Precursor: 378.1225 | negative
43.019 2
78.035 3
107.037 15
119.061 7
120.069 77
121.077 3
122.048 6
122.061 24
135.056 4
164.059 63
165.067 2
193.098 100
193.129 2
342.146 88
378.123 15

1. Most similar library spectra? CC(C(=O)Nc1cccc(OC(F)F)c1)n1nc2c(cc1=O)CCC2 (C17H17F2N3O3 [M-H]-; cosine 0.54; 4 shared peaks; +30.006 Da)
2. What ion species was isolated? [M+Cl]-
3. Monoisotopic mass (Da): 343.1532
4. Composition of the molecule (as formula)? C18H21N3O4
5. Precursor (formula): C18H21ClN3O4-
6. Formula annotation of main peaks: 342.146 C18H20N3O4-; 193.098 C10H13N2O2-; 122.061 C7H8NO-; 120.069 C7H8N2-; 119.061 C7H7N2-
7. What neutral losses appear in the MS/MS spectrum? ClH (hydrogen chloride) to 342.146
8. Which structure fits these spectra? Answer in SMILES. CCOC(=O)c1cc(NC(=O)Nc2cccc(OC)c2)c(C)nc1C
9. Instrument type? Orbitrap ID-X, MSn scans merged into one pseudo-MS2
10. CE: NCE 15/20/40/60 merged
